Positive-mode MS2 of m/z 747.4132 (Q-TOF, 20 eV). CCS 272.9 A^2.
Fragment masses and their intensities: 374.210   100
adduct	[2M+H]+
formula	C18H24FN7O
fragments	374.210 C18H25FN7O+
